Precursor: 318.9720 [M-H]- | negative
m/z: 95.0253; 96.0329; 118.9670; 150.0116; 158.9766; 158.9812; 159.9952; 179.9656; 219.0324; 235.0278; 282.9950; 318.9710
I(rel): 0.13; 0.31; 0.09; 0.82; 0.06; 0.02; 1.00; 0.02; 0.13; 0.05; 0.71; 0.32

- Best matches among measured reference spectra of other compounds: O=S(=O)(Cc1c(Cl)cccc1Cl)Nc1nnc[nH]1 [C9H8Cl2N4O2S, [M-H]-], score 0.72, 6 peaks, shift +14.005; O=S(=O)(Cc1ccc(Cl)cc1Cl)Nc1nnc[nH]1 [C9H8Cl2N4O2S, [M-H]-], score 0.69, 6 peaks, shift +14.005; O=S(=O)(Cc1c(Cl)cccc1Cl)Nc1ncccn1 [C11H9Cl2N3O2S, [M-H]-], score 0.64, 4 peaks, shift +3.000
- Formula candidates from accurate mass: C11H10Cl2N2O3S (+1.1 ppm), C10H4F4N4S2 (-6.5 ppm), C7H14ClN2O4PS2 (-8.9 ppm); 86 CHNOPSFCl formulas within 10 ppm
- State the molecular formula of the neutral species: C11H10Cl2N2O3S
- Tentative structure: Cc1noc(CS(=O)(=O)Cc2ccc(Cl)cc2Cl)n1
- Instrument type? Bruker timsTOF Pro 2
- Which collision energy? 20 eV
- CCS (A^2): 165.2
